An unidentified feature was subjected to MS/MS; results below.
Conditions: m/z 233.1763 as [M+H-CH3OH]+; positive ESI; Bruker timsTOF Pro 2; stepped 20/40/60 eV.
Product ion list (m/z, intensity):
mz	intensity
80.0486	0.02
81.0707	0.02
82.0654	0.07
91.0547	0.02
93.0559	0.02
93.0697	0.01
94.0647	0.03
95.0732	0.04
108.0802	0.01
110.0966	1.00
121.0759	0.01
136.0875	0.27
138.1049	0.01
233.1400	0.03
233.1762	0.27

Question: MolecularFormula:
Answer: C14H24N4O
Question: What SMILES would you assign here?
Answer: COC1(C)CCCN(Cc2nnc3n2CCCC3)C1
Question: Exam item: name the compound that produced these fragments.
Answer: 3-methoxy-3-methyl-1-({5H,6H,7H,8H-[1,2,4]triazolo[4,3-a]pyridin-3-yl}methyl)piperidine
